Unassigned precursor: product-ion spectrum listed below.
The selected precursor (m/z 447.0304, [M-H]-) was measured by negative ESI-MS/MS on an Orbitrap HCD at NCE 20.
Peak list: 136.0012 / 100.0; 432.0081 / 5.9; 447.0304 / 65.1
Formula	C17H15F3N2O5S2
Smiles	COc1ccc(NS(=O)(=O)c2cc(-c3cc(C(F)(F)F)on3)sc2C)cc1OC
